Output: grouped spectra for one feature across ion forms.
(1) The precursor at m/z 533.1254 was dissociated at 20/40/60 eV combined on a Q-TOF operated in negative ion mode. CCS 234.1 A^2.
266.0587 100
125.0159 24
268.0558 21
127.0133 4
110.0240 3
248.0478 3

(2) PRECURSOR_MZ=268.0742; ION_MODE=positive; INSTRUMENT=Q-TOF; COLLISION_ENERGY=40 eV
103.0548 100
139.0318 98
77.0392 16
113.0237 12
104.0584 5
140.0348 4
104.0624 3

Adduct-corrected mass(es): 267.0663 from 533.1254 as [2M-H]-, 267.0669 from 268.0742 as [M+H]+.
- Predicted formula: C13H14ClNO3
- Formula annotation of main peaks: from the [2M-H]- precursor, 266.0587 C13H13ClNO3-, 125.0159 C7H6Cl-
- Report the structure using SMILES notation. O=C(O)C1CC1C(=O)NCCc1ccccc1Cl
- What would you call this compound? 2-{[2-(2-chlorophenyl)ethyl]carbamoyl}cyclopropane-1-carboxylic acid
